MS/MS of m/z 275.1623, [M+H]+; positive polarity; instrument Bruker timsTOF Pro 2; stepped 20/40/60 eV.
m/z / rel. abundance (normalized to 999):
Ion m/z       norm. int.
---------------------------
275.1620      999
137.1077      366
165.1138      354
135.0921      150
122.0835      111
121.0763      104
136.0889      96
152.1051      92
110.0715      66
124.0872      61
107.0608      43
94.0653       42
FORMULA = C13H18N6O
SMILES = CCc1nnc2n1CCN(Cc1noc(C3CC3)n1)C2
NAME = 5-cyclopropyl-3-({3-ethyl-5H,6H,7H,8H-[1,2,4]triazolo[4,3-a]pyrazin-7-yl}methyl)-1,2,4-oxadiazole
